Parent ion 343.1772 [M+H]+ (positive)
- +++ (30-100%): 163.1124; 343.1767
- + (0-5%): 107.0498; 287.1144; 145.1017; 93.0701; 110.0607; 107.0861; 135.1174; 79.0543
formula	C18H22N4O3
precursor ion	C18H23N4O3+
fragments	287.1144 C14H15N4O3+; 163.1124 C11H15O+; 107.0498 C7H7O+
neutral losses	C4H8 (butene) to 287.1144
smiles	CC(C)COc1cccc(Cn2cnc3c2c(=O)n(C)c(=O)n3C)c1
instrument	Bruker timsTOF Pro 2
collision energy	20 eV
ccs	190.9
